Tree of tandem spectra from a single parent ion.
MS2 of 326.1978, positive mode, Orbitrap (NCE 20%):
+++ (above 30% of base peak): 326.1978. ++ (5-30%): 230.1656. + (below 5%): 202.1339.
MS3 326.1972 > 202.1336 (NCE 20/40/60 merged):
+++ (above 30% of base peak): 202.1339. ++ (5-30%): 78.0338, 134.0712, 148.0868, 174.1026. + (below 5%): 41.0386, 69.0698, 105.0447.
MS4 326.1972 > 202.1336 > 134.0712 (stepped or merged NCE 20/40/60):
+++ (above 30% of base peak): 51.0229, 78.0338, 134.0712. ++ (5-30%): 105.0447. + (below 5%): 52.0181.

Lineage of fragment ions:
C18H24N5O+ -(C6H8N2O)-> C12H16N3+ -(C5H8)-> C7H8N3+
Adduct	[M+H]+
Formula	C18H23N5O
Smiles	C1CC(COc2cnccn2)CCN1c1cc(C2CCC2)ncn1
